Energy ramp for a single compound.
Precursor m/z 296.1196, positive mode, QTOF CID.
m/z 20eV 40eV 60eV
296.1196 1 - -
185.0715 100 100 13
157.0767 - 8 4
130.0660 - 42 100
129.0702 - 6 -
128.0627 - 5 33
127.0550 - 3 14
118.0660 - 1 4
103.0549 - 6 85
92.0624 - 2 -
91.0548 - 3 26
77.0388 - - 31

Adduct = [M+H]+
Formula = C17H14FN3O
Name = N-(2-fluorophenyl)-3-(4-methylphenyl)-1H-pyrazole-5-carboxamide
Smiles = c1(-c2ccc(C)cc2)cc(C(=O)Nc2ccccc2F)[nH]n1
